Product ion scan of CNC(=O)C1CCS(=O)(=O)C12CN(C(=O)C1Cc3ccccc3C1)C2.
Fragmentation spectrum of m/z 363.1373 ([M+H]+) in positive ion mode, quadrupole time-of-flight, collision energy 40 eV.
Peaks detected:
**Minor [up to 5%]** 109.053 [C6H7NO+] 109.029 91.055 [C7H7+]
**Intermediate [5 to 30%]** 202.054 [C8H12NO3S+] 166.032 [C8H8NOS+] 153.103 [C8H13N2O+] 139.100 [C8H13NO+] 136.076 [C8H10NO+] 135.069 [C8H9NO+] 124.077 [C7H10NO+] 115.054 [C9H7+] 108.081 [C7H10N+] 94.066 [C6H8N+]
**Dominant [over 30%]** 137.084 [C8H11NO+] 122.060 [C7H8NO+] 117.070 [C9H9+]
